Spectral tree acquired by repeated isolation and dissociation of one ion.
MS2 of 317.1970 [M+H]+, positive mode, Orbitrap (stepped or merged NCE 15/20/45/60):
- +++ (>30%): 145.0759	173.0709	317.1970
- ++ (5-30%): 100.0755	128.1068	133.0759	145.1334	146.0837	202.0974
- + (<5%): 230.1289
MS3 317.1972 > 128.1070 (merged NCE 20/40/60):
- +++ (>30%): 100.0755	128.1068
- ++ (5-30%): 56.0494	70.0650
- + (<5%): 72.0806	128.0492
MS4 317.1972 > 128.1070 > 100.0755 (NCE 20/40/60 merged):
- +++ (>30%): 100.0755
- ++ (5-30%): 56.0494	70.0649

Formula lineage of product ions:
C17H25N4O2+ -(C10H11N3O)-> C7H14NO+ -(C2H4)-> C5H10NO+
1. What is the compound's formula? C17H24N4O2
2. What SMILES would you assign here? Cc1nc2ccccc2n1CC(=O)NCCCN1CCOCC1
